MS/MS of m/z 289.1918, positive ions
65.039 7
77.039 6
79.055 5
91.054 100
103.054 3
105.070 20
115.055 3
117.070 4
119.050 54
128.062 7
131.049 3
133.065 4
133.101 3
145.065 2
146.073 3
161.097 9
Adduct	[M+H]+
Formula	C17H24N2O2
Fragments	119.050 C8H7O+, 105.070 C8H9+, 91.054 C7H7+
Smiles	C(N)(=O)C1CCCN(Cc2cccc3c2OC(C)(C)C3)C1
Instrument	Bruker timsTOF Pro 2
Collision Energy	60 eV
Ccs	167.8
